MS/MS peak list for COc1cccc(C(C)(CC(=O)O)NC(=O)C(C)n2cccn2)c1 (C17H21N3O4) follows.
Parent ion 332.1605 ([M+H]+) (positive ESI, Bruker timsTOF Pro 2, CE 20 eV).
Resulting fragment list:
strong (>30%): 140.082 151.076 175.076
medium (5-30%): 95.061 147.080 193.086 332.165
weak (<5%): 91.055
CCS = 178.9
